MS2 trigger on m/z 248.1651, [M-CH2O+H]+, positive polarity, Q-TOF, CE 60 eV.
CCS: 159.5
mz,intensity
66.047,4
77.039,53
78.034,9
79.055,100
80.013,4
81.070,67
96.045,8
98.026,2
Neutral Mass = 277.1678
Formula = C16H23NO3
Groups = amide; alcohol; benzene ring
Name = N-[(2S)-1-hydroxy-3-phenylpropan-2-yl]-3-methyloxane-3-carboxamide
Smiles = CC1(C(=O)NC(CO)Cc2ccccc2)CCCOC1
